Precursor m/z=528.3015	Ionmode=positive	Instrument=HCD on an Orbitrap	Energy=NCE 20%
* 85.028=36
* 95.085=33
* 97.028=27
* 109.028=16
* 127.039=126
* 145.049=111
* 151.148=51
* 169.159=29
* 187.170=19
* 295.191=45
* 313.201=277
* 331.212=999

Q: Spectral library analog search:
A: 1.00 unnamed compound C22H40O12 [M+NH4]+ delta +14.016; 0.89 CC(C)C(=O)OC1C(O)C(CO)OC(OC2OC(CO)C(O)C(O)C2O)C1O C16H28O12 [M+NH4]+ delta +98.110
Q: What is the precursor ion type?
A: [M+NH4]+
Q: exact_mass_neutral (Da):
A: 510.2676
Q: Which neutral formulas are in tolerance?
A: C23H42O12 (+0.1 ppm), C25H45ClF2N2S2 (-0.8 ppm), C20H42N6O5S2 (+3.7 ppm); 110 CHNOPSFCl formulas within 5 ppm
Q: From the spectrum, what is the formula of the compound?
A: C23H42O12
Q: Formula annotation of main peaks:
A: 331.212 C17H31O6+, 313.201 C17H29O5+, 127.039 C6H7O3+
Q: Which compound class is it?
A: Lipids and lipid-like molecules > Saccharolipids
Q: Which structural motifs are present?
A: ester, alcohol, glycoside, long alkyl chain
Q: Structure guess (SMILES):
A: CC(C)CCCCCCCC(=O)OCC1OC(OC2OC(CO)C(O)C(O)C2O)C(O)C(O)C1O
